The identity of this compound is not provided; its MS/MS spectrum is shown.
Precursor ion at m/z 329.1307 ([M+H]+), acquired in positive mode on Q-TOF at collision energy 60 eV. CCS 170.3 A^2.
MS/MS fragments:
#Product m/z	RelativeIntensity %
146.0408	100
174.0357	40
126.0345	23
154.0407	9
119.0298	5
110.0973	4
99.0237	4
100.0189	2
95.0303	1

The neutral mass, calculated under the [M+H]+ assumption, is 329.1307 - 1.0073 = 328.1234 Da.
60 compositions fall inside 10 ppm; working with C18H17FN2O3 (+3.4 ppm; RDBE 11).
What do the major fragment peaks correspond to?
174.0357 C10H5FNO+, loss of C8H13NO2
146.0408 C9H5FN+, loss of C9H13NO3
110.0973 C7H12N+, loss of C11H6FNO3
For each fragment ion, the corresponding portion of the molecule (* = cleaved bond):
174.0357 *C(=O)c1cc(F)cc2cccnc12
146.0408 *c1cc(F)cc2cccnc12
110.0973 *C1C2CCCC2CN1*
Thus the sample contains 2-(6-fluoroquinoline-8-carbonyl)-octahydrocyclopenta[c]pyrrole-1-carboxylic acid (C18H17FN2O3), drawn as O=C(O)C1C2CCCC2CN1C(=O)c1cc(F)cc2cccnc12.
